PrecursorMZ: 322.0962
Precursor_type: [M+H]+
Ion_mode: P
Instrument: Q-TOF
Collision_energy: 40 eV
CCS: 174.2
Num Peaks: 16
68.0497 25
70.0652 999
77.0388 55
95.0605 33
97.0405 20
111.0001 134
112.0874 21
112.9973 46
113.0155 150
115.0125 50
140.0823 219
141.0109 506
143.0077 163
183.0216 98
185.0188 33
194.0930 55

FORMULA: C15H16ClN3O3
SMILES: C(=O)(CCOc1ccc(Cl)cc1)N1CCCC1c1ncon1
